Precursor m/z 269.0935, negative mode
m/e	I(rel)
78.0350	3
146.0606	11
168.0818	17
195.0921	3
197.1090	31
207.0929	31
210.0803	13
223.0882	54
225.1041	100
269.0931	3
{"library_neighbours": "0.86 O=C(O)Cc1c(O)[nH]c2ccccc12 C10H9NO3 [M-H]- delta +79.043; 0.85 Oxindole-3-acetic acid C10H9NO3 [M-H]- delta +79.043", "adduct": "[M-H]-", "candidate_formulas": "C15H14N2O3 (+1.2 ppm), C12H15FN2O4 (-3.0 ppm), C7H18N4O5S (+3.6 ppm), C12H21ClF2S (-4.7 ppm), C9H15N6O2P (+5.1 ppm); 28 CHNOPSFCl formulas within 10 ppm", "formula": "C15H14N2O3", "precursor_ion": "C15H13N2O3-", "neutral_losses": "CO2 (carbon dioxide) to 225.1041; CH2O2 (formic acid (or H2O + CO)) to 223.0882", "smiles": "C(=O)(c1cccnc1)N(C)c1ccc(C)cc1C(=O)O", "instrument": "Bruker timsTOF Pro 2", "collision_energy": "20 eV", "ccs": "162.1"}
